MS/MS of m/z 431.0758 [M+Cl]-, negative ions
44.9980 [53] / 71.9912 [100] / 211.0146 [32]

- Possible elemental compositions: C17H18F2N4O3S (-0.9 ppm), C9H20ClF3N8O2S (-1.7 ppm), C10H21ClF3N6O3P (+2.7 ppm), C10H24ClF2N6O2PS (-2.9 ppm), C14H25ClF3O5P (-4.1 ppm); 95 CHNOPSFCl formulas within 5 ppm
- What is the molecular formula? C17H18F2N4O3S
- SMILES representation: COC1CC(C(N)=O)N(CC(=O)Nc2nc(-c3ccc(F)c(F)c3)cs2)C1
- Which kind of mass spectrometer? Orbitrap ID-X
- Which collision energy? 60% (normalized)
